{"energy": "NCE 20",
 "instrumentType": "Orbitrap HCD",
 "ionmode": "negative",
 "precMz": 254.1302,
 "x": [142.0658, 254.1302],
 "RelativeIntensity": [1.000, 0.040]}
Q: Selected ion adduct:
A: [M-H]-
Q: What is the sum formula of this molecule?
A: C15H17N3O
Q: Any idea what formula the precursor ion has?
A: C15H16N3O-
Q: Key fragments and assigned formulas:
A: 142.0658 C10H8N-
Q: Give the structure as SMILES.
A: c1cccc2c(NC(=O)NC3CCNC3)cccc12
